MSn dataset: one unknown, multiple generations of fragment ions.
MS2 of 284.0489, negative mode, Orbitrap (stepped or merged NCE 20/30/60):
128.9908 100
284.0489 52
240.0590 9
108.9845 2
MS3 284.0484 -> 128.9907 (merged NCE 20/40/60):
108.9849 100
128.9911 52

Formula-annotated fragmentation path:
C13H12ClFNO3- -(C7H9NO3)-> C6H3ClF-
{"adduct": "[M-H]-", "formula": "C13H13ClFNO3", "smiles": "O=C(O)C1CCCN(C(=O)c2c(F)cccc2Cl)C1"}
